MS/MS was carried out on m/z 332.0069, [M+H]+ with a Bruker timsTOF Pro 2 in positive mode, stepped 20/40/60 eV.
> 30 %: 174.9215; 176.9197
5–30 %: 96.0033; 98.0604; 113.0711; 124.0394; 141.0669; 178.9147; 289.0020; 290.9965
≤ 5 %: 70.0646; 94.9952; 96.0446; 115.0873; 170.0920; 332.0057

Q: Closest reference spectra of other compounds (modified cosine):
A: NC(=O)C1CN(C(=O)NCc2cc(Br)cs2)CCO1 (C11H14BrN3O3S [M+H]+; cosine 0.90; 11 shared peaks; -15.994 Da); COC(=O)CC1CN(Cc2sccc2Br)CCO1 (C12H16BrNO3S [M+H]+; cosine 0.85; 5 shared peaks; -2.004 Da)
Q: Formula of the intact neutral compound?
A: C11H14BrN3O2S
Q: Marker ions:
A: 70.0646 = pyrrolinium (proline/pyrrolidine immonium)
Q: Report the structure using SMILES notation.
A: NC(=O)C1CCN(C(=O)NCc2cc(Br)cs2)C1
